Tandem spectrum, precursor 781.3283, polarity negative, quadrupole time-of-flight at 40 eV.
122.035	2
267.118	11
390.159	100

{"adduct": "[2M-H]-", "formula": "C18H25N5O3S", "precursor_ion": "C36H49N10O6S2-", "smiles": "CC(C)c1ccc(S(=O)(=O)N2CCN(C(=O)CCc3nnc[nH]3)CC2)cc1", "name": "1-{4-[4-(propan-2-yl)benzenesulfonyl]piperazin-1-yl}-3-(4H-1,2,4-triazol-3-yl)propan-1-one"}
